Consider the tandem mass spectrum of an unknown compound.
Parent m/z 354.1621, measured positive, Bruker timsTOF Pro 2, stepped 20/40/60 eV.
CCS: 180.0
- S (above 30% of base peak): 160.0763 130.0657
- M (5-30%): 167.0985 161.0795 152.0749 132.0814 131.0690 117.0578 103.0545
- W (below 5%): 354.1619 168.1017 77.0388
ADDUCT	[M+H]+
FORMULA	C20H20FN3O2
SMILES	COc1cccc2[nH]cc(CC(=O)N3CCN(C)c4ccc(F)cc43)c12
